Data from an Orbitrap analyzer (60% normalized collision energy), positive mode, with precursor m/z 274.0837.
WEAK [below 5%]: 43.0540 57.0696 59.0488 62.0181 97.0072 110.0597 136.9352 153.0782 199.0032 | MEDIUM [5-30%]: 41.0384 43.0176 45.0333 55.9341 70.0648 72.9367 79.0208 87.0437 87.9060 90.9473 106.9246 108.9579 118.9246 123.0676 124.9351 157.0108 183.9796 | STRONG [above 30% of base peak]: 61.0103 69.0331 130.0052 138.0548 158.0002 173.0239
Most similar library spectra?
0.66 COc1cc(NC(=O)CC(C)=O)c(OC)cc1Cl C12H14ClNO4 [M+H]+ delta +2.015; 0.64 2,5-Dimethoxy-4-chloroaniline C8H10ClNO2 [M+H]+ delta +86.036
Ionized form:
[M+H]+
Monoisotopic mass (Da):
273.0768
State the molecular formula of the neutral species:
C12H16ClNO4
Precursor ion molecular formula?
C12H17ClNO4+
Label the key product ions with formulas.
173.0239 C10H5O3+, 138.0548 C7H8NO2+, 69.0331 C4H5O+, 45.0333 C2H5O+, 43.0176 C2H3O+
How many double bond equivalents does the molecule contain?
5
